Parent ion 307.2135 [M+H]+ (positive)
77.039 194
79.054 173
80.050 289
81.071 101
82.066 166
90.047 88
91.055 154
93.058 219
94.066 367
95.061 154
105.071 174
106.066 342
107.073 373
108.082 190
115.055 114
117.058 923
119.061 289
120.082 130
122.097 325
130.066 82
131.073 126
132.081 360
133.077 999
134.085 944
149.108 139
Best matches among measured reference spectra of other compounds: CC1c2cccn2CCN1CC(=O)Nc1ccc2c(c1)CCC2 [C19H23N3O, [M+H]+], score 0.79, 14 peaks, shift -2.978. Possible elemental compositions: C9H26N10S (-0.1 ppm), C16H26N4O2 (+2.1 ppm), C9H23FN10O (+7.2 ppm), C13H30N4O2S (-8.9 ppm), C11H24F2N8 (-9.7 ppm); 11 CHNOPSFCl formulas within 10 ppm. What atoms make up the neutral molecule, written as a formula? C16H26N4O2. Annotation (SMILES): COCC1(C(N)=O)CCCN1Cc1cnc(C(C)(C)C)nc1. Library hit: 1-[(2-tert-butylpyrimidin-5-yl)methyl]-2-(methoxymethyl)pyrrolidine-2-carboxamide. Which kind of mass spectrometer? Bruker timsTOF Pro 2. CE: 60 eV. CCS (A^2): 181.6.
